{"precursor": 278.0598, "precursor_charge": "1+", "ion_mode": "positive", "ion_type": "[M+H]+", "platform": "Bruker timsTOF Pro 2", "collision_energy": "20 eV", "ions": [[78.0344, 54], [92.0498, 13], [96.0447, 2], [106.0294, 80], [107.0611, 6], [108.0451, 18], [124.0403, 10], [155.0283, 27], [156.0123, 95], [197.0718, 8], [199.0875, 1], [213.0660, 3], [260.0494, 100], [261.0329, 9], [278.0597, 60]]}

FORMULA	C12H11N3O3S
SMILES	c1(NC(=O)c2ccccn2)ccc(S(N)(=O)=O)cc1
